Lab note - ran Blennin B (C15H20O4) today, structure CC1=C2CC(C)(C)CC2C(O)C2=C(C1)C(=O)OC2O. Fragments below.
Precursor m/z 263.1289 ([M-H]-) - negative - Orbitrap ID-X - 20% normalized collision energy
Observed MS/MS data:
173.1331 6 C13H17-
175.1124 6 C12H15O-
191.1435 8 C13H19O-
201.1276 100 C14H17O-
217.1224 4 C14H17O2-
219.1379 59 C14H19O2-
245.1168 74 C15H17O3-
263.1271 29 C15H19O4-
